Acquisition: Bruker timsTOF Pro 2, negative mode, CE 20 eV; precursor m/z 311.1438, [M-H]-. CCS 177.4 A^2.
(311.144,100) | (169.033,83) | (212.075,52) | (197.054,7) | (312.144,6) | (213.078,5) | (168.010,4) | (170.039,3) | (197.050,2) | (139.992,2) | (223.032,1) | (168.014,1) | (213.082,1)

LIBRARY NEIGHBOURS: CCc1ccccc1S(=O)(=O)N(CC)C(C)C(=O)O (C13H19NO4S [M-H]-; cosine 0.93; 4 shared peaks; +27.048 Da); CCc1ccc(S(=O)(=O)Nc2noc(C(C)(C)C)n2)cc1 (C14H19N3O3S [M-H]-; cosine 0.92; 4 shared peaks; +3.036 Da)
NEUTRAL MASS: 312.1508
CANDIDATE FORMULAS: C15H24N2O3S (+1.0 ppm), C9H25N6O2PS (+4.3 ppm), C14H27Cl2FN2 (-7.9 ppm), C11H26ClN4O2P (+9.2 ppm); 36 CHNOPSFCl formulas within 10 ppm
FORMULA: C15H24N2O3S
SMILES: CCS(=O)(=O)c1ccc(N(C)CC(=O)NC(C)(C)C)cc1
